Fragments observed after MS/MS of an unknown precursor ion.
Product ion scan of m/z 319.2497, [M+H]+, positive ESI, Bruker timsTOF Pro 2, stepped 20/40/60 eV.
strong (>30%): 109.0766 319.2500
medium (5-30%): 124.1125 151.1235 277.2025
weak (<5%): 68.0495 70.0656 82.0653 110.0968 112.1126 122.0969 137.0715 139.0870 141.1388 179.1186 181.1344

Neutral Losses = C3H6 (propene) to 277.2025
Formula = C18H30N4O
Smiles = Cc1nn(C(C)C)c(C)c1CC(=O)NCC1CCN(C2CC2)C1
Name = N-[(1-cyclopropylpyrrolidin-3-yl)methyl]-2-[3,5-dimethyl-1-(propan-2-yl)-1H-pyrazol-4-yl]acetamide
